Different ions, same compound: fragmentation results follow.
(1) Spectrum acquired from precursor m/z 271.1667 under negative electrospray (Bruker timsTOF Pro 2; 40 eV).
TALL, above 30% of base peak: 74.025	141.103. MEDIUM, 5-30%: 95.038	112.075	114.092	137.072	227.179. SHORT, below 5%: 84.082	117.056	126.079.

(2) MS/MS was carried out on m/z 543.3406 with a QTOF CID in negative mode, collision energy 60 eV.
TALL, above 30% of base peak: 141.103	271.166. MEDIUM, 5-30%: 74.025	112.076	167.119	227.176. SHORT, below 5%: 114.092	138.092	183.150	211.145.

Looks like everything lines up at 272.1740 from 271.1667 as [M-H]-; 272.1739 from 543.3406 as [2M-H]- neutral.
Proposed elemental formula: C13H24N2O4. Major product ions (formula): from the [2M-H]- precursor, 271.166 C13H23N2O4-, 227.176 C12H23N2O2-, 141.103 C7H13N2O-, 112.076 C6H10NO-, 74.025 C2H4NO2-. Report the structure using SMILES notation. CC1CN(C(C(=O)NCC(=O)O)C(C)C)CC(C)O1.
